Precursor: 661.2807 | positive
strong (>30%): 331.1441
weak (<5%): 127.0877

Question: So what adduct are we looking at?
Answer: [2M+H]+
Question: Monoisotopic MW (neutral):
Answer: 330.1362
Question: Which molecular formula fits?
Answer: C13H22N4O4S
Question: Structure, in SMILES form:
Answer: CCc1noc(C)c1NC(=O)NC1CCCN(S(C)(=O)=O)C1
Question: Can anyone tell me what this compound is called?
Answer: 3-(3-ethyl-5-methyl-1,2-oxazol-4-yl)-1-(1-methanesulfonylpiperidin-3-yl)urea
Question: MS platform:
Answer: Bruker timsTOF Pro 2
Question: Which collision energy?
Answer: 20 eV
Question: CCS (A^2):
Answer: 239.3
